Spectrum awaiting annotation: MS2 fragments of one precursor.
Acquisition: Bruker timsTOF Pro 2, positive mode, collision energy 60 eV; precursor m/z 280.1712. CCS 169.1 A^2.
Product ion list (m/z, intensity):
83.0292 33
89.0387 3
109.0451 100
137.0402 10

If [M+H]+ is correct, the neutral compound is 280.1712 - 1.0073 = 279.1639 Da.
Candidates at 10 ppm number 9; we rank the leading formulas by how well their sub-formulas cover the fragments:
C16H22FNO2 +1.7 ppm, 100%
C9H22FN7S -0.8 ppm, 23%
C9H19F2N7O +7.2 ppm, 23%
C11H25N3O3S +8.1 ppm, 23%
C19H21NO +5.8 ppm, 9%
Going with C16H22FNO2 here - most fragments fit it, +1.7 ppm off, RDBE 6.
Working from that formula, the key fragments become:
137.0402 C8H6FO+, loss of C8H17NO
109.0451 C7H6F+, loss of C9H17NO2; fluorobenzyl
Taken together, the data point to Cc1ccc(F)cc1C(=O)NCCC1CCOC(C)C1 (C16H22FNO2).
